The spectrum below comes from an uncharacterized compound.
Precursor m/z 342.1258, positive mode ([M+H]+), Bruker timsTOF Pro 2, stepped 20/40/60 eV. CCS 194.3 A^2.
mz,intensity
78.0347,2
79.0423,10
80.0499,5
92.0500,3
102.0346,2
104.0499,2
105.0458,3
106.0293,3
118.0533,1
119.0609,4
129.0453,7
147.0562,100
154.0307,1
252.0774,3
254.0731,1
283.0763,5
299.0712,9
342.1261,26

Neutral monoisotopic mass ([M+H]+): 342.1258 - 1.0073 = 341.1185 Da
Mass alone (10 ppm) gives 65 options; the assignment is C18H16FN3O3, error +2.8 ppm, RDBE 12.
Interpreting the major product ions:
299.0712 C15H10FN3O3+, loss of C3H7
119.0609 C7H7N2+, loss of C11H10FNO3
92.0500 C6H6N+, loss of C12H11FN2O3
80.0499 C5H6N+, loss of C13H11FN2O3
The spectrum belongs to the C18H16FN3O3 compound CC(C)Oc1ccc(F)cc1NC(=O)c1cc(-c2cccnc2)on1.
